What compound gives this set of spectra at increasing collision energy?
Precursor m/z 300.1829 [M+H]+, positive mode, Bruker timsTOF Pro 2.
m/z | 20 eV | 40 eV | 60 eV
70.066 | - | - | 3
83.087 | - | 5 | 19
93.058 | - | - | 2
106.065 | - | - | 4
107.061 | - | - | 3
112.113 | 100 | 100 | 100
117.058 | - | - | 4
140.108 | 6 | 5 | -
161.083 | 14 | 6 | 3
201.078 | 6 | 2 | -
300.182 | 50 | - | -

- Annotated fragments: 161.083 C8H9N4+; 112.113 C7H14N+; 83.087 C6H11+
- Top-ranked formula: C16H21N5O
- Structure, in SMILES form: c1cccc(-c2n[nH]cc2NC(=O)CN2C(C)CCC2C)n1
